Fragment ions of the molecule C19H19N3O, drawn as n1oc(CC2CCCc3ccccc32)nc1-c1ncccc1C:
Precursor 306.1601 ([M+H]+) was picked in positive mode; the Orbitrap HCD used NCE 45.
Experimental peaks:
strong (>30%): 134.072 [C7H8N3+] 131.086 [C10H11+]
medium (5-30%): 91.055 [C7H7+]
weak (<5%): 129.070 [C10H9+] 110.060
